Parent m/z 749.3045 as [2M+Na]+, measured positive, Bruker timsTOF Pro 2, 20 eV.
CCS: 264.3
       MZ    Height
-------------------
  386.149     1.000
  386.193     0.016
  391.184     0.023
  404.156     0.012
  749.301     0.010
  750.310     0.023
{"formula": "C21H21N3O3", "rdbe": "13"}
